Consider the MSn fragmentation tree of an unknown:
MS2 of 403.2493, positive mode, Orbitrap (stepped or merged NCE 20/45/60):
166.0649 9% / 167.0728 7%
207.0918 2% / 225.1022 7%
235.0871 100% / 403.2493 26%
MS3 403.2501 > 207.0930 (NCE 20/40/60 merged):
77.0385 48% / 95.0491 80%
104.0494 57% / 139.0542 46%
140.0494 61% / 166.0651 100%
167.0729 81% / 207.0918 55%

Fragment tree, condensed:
C25H31N4O+ -(C11H20N2O)-> C14H11N2+
adduct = [M+H]+
formula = C25H30N4O
smiles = Cc1nc2cc(C(=O)N3CCCC(C4CCCNC4)C3)ccc2n1-c1ccccc1
